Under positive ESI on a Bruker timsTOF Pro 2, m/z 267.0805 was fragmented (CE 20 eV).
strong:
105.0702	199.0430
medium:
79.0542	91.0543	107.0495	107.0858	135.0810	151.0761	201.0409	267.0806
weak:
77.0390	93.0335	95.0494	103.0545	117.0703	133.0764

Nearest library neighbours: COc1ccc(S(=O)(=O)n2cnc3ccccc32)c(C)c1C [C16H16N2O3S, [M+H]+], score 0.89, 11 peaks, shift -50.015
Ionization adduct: [M+H]+
What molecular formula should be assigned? C12H14N2O3S
What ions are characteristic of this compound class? 107.0495 = hydroxybenzyl, 91.0543 = benzyl/tropylium, 77.0390 = phenyl
Present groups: methoxy; benzene ring; imidazole
Name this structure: 1-(5-ethyl-2-methoxybenzenesulfonyl)-1H-imidazole
Proposed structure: CCc1ccc(OC)c(S(=O)(=O)n2ccnc2)c1
